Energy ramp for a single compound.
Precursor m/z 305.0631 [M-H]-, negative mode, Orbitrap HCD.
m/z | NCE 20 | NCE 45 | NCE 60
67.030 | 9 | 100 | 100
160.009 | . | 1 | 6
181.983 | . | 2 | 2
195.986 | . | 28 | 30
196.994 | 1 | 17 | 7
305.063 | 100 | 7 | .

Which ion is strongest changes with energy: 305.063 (C14H14ClN4S-) at the low end, 67.030 (C3H3N2-) at the high end.
Fragments: 196.994 C8H6ClN2S-, 195.986 C8H5ClN2S-, 67.030 C3H3N2-
Formula: C14H15ClN4S
Smiles: Cc1cc(Cl)cc2sc(NCCCn3ccnc3)nc12
